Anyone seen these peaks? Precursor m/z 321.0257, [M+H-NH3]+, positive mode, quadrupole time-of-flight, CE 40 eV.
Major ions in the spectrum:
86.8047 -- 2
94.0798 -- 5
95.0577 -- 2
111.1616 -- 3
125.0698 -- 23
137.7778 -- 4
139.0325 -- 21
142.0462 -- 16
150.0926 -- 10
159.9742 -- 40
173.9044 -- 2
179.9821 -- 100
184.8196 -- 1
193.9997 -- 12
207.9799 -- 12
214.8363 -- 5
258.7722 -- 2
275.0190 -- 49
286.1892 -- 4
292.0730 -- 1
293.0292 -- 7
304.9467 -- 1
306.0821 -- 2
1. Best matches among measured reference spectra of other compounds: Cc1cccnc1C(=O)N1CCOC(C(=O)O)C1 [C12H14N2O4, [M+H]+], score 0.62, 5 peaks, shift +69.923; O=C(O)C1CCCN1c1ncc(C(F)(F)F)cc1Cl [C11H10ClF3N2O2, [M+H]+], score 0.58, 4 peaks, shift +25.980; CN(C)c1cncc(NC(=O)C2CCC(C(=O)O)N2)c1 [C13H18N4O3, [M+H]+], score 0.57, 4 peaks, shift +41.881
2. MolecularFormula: C12H11ClF3N3O3
3. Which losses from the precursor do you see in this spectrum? CO (carbon monoxide) to 293.0292
4. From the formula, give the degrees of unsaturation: 7
5. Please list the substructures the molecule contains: amide; pyridine; trifluoromethyl; aryl chloride
6. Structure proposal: NC(=O)C1(NC(=O)c2ncc(C(F)(F)F)cc2Cl)CCOC1
